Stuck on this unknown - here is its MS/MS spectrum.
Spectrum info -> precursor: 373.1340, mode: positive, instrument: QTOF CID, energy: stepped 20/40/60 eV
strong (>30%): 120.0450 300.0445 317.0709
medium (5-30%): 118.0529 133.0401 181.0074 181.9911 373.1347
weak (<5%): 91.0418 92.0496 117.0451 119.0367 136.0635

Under [M+H]+, neutral M equals 373.1340 - 1.0073 = 372.1267 Da.
Accurate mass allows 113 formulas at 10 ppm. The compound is C18H20N4O3S (+3.0 ppm, 11 rings plus double bonds).
Key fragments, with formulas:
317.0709 C14H13N4O3S+, loss of butene (C4H8)
300.0445 C14H10N3O3S+, loss of C4H11N
133.0401 C7H5N2O+, loss of C11H16N2O2S
120.0450 C7H6NO+, loss of C11H15N3O2S
118.0529 C7H6N2+, loss of C11H15N2O3S
Bond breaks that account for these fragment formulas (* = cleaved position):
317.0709 *NC(=O)c1ccc(NS(=O)(=O)c2c[nH]c3ncccc23)cc1
300.0445 *C(=O)c1ccc(NS(=O)(=O)c2c[nH]c3ncccc23)cc1
133.0401 *NC(=O)c1ccc(N*)cc1
118.0529 *c1c[nH]c2ncccc12
Correct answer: CC(C)(C)NC(=O)c1ccc(NS(=O)(=O)c2c[nH]c3ncccc23)cc1 with formula C18H20N4O3S
